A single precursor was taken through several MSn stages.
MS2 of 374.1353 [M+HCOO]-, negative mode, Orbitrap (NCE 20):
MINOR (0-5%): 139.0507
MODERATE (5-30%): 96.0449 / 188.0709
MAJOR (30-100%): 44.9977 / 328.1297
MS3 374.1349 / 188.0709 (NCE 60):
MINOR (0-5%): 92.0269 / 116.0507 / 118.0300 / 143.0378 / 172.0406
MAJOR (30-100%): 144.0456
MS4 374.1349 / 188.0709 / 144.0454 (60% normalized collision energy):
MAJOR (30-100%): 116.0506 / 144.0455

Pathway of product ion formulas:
C18H20N3O6-, minus C7H10N2O4 gives C11H10NO2-, minus C2H4O gives C9H6NO-
From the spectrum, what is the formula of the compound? C17H19N3O4. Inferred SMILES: COc1cccc(N2CC(NC(=O)NCc3ccco3)CC2=O)c1.
